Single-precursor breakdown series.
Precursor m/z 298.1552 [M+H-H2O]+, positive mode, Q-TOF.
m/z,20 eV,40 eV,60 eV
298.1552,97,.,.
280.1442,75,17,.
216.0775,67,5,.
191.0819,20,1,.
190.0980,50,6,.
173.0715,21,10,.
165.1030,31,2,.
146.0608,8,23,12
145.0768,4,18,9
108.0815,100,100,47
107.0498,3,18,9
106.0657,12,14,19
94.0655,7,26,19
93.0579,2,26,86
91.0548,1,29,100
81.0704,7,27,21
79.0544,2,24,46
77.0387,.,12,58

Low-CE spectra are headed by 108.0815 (C7H10N+); high-CE spectra are headed by 91.0548 (C7H7+).
Question: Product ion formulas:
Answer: 280.1442 C17H18N3O+; 216.0775 C11H10N3O2+; 191.0819 C10H11N2O2+; 190.0980 C10H12N3O+; 173.0715 C10H9N2O+; 165.1030 C9H13N2O+; 146.0608 C9H8NO+; 145.0768 C9H9N2+
Question: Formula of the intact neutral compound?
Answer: C17H21N3O3
Question: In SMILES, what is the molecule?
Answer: Cc1ccc(NC(=O)Cc2noc(CC3(O)CCCC3)n2)cc1
Question: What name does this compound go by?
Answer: 2-{5-[(1-hydroxycyclopentyl)methyl]-1,2,4-oxadiazol-3-yl}-N-(4-methylphenyl)acetamide
